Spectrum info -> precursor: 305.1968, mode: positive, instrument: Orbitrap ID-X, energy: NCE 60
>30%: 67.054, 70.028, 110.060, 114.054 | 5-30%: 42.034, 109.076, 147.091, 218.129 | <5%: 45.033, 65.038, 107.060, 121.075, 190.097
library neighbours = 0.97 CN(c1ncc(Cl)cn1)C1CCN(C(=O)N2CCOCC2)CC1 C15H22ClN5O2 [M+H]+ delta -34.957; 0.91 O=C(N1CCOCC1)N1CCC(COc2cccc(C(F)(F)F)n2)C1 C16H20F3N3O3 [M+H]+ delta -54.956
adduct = [M+H]+
neutral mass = 304.1899
candidate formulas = C16H32OS2 (+0.2 ppm), C16H24N4O2 (-1.3 ppm), C11H25ClN8 (+1.5 ppm), C15H28O6 (+3.1 ppm), C9H24N10S (-3.6 ppm); 7 CHNOPSFCl formulas within 5 ppm
formula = C16H24N4O2
smiles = CN(c1ccccn1)C1CCN(C(=O)N2CCOCC2)CC1
